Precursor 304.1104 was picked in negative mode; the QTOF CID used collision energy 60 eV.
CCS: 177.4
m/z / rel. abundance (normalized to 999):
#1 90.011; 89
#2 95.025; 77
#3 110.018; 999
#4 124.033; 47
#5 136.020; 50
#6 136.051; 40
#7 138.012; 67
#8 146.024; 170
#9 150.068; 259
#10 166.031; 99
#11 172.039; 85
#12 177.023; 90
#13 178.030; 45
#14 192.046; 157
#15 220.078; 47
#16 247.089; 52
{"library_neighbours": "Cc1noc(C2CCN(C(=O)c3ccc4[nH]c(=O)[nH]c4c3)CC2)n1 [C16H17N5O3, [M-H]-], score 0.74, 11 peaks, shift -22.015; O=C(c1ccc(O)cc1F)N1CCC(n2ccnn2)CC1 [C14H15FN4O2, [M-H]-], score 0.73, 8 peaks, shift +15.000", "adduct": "[M-H]-", "neutral_mass": "305.1176", "formula": "C15H16FN3O3", "smiles": "Cc1noc(C2CCN(C(=O)c3ccc(O)cc3F)CC2)n1"}
